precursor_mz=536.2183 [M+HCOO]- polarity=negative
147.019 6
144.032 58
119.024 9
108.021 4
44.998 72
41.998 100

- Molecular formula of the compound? C23H33N5O5S
- Give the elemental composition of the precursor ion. C24H34N5O7S-
- Peak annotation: 108.021 C4H2N3O-, 41.998 CNO-
- What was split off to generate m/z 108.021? C20H32N2O6S
- Functional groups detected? amide, tertiary amine, sulfonamide, benzene ring, morpholine
- Annotation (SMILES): CC(CCNC(=O)c1nnc(-c2ccc(S(=O)(=O)N3CCOCC3)cc2)o1)N1CCCCCC1
- Substance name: N-[3-(AZEPAN-1-YL)BUTYL]-5-[4-(MORPHOLINE-4-SULFONYL)PHENYL]-1,3,4-OXADIAZOLE-2-CARBOXAMIDE
- Which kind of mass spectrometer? Orbitrap ID-X
- CE: NCE 60%
